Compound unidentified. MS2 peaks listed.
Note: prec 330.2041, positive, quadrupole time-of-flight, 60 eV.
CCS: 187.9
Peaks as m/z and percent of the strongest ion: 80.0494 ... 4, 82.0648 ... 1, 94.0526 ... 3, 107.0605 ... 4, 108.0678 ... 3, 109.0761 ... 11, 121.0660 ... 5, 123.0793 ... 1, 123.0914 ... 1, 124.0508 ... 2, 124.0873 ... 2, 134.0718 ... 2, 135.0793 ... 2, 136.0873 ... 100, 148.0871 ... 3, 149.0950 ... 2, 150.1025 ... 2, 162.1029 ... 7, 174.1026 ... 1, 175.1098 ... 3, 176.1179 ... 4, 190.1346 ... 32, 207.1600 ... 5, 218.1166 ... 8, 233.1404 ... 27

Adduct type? [M+H]+. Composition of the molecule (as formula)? C16H23N7O. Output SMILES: CCc1cc(N2CCC(NC(=O)Nc3cnn(C)c3)CC2)ncn1.
